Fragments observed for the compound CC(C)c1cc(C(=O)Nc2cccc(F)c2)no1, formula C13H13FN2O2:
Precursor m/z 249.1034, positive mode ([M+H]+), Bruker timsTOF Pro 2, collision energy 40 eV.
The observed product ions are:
- +++ [above 30% of base peak]: 138.055 [C7H8NO2+]
- ++ [5-30%]: 138.036 [C7H5FNO+]; 110.041 [C6H5FN+]; 95.029 [C6H4F+]; 83.029
